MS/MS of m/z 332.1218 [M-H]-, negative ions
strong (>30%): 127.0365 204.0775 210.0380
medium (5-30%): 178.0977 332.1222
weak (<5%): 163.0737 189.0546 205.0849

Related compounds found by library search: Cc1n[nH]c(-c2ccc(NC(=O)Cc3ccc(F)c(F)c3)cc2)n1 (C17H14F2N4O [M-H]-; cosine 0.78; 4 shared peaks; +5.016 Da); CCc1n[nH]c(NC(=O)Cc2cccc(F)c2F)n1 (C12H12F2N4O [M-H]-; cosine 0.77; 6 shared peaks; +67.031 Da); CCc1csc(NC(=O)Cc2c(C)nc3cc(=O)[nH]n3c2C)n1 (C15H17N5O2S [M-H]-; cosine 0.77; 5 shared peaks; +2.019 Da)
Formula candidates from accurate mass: C9H19ClF3N7O (-0.3 ppm), C17H17F2N3O2 (+0.6 ppm), C12H20FN5O3S (+6.0 ppm), C11H20ClN7O3 (-7.6 ppm); 54 CHNOPSFCl formulas within 10 ppm
Which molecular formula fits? C17H17F2N3O2
Major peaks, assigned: 210.0380 C10H6F2NO2-, 204.0775 C10H10N3O2-, 178.0977 C9H12N3O-, 127.0365 C7H5F2-
Identify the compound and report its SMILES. c1cnccc1CN(C)C(=O)CNC(=O)Cc1ccc(F)c(F)c1
Best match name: 2-(3,4-difluorophenyl)-N-({methyl[(pyridin-4-yl)methyl]carbamoyl}methyl)acetamide
Which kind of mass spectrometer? Bruker timsTOF Pro 2
Which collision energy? 20 eV
CCS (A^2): 174.9
